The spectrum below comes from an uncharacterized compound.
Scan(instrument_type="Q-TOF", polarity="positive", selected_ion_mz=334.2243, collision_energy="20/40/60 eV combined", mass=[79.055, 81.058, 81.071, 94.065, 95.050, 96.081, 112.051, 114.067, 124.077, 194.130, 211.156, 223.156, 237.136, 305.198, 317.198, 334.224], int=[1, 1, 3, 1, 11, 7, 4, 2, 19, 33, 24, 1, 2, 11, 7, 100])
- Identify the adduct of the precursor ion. [M+H]+
- What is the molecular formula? C17H27N5O2
- Predicted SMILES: Cn1c(CC2CCCCC2NC(=O)C=C2CCNCC2)n[nH]c1=O
